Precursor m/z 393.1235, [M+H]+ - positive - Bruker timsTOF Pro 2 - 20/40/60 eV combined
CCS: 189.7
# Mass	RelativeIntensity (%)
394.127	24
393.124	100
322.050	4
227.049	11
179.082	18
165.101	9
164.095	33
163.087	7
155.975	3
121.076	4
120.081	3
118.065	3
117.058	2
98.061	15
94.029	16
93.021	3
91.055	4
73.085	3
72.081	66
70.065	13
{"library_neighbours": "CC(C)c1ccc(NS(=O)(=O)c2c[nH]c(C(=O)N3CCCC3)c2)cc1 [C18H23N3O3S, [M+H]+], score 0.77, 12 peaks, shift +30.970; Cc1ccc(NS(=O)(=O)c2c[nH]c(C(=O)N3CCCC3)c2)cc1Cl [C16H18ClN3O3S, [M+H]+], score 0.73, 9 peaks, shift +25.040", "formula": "C17H20N4O5S", "fragments": "164.095 C9H12N2O+, 98.061 C5H8NO+, 94.029 C5H4NO+, 72.081 C4H10N+, 70.065 C4H8N+", "rdbe": "10", "groups": "amide, aniline nitrogen, nitro, sulfonamide, benzene ring, pyrrolidine", "smiles": "CCc1ccc(NS(=O)(=O)c2c[nH]c(C(=O)N3CCCC3)c2)cc1[N+](=O)[O-]"}
